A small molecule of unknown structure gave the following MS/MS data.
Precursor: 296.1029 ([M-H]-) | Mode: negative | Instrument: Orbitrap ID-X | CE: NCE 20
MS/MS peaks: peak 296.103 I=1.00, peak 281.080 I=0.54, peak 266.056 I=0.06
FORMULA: C16H15N3O3
SMILES: COc1cc2ncnc(Nc3ccc(O)cc3)c2cc1OC
NAME: JANEX-1
